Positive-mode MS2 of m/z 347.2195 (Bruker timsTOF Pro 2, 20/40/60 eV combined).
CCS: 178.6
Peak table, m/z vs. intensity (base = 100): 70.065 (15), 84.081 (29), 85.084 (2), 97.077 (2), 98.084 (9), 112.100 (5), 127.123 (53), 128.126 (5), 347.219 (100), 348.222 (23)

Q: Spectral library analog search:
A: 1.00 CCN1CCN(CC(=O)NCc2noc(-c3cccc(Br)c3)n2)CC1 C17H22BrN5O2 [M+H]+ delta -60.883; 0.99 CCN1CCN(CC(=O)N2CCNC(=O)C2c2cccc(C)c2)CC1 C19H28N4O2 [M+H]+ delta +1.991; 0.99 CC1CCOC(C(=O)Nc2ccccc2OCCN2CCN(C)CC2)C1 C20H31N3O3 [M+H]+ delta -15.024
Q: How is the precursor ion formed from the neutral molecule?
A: [M+H]+
Q: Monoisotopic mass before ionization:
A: 346.2117
Q: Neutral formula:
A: C17H26N6O2
Q: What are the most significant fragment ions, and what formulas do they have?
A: 127.123 C7H15N2+; 112.100 C6H12N2+; 98.084 C5H10N2+; 84.081 C5H10N+; 70.065 C4H8N+
Q: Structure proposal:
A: CCN1CCN(CC(=O)N2CCN(c3oc(C)nc3C#N)CC2)CC1
Q: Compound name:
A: 5-{4-[2-(4-ethylpiperazin-1-yl)acetyl]piperazin-1-yl}-2-methyl-1,3-oxazole-4-carbonitrile
